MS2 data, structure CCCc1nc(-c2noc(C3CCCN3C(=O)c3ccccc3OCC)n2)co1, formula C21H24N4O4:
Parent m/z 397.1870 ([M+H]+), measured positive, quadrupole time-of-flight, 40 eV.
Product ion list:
149.060 67 C9H9O2+
131.050 20 C9H7O+
121.065 100 C8H9O+
121.029 48 C7H5O2+
103.054 6 C8H7+
93.070 8 C7H9+
93.034 3 C6H5O+
91.055 3 C7H7+
77.039 3 C6H5+
